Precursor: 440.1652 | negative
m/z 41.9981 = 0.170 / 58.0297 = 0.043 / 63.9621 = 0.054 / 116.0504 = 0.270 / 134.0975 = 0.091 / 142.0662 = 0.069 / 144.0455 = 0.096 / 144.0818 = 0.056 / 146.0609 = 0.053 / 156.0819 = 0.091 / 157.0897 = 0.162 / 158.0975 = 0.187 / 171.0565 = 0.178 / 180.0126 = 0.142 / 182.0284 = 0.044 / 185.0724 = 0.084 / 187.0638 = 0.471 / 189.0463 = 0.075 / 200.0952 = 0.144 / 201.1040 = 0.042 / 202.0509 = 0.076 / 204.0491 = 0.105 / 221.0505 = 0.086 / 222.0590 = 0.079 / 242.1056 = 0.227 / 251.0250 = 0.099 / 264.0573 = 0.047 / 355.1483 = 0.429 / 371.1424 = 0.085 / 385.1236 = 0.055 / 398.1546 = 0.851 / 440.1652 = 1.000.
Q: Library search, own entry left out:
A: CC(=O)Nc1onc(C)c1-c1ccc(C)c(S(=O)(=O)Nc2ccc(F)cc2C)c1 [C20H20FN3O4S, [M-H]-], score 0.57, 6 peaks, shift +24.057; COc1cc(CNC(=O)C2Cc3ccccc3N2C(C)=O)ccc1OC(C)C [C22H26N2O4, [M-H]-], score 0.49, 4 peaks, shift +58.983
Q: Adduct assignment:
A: [M-H]-
Q: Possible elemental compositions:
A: C23H27N3O4S (+0.6 ppm), C16H27N9O2S2 (-1.0 ppm), C12H29F2N5O8S (+4.5 ppm); 92 CHNOPSFCl formulas within 5 ppm
Q: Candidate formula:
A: C23H27N3O4S
Q: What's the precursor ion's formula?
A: C23H26N3O4S-
Q: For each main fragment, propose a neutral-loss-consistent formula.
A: 398.1546 C21H24N3O3S-, 355.1483 C20H23N2O2S-, 116.0504 C8H6N-
Q: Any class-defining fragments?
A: 41.9981 = cyanate
Q: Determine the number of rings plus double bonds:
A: 12
Q: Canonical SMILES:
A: CCc1noc(NC(C)=O)c1-c1ccc(C)c(S(=O)(=O)Nc2c(C)cc(C)cc2C)c1
Q: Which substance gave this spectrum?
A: N-(3-ETHYL-4-{4-METHYL-3-[(2,4,6-TRIMETHYLPHENYL)SULFAMOYL]PHENYL}-1,2-OXAZOL-5-YL)ACETAMIDE
Q: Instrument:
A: Orbitrap ID-X
Q: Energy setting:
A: merged NCE 20/30/60
